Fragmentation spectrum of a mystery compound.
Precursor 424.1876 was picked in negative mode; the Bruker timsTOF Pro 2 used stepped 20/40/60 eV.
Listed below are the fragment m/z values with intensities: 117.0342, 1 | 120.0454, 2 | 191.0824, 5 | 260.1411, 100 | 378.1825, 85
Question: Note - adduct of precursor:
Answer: [M+HCOO]-
Question: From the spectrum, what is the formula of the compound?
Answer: C22H25N3O3
Question: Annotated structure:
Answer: NC(=O)c1ccc(CNC(=O)C2CCCN(C(=O)Cc3ccccc3)C2)cc1
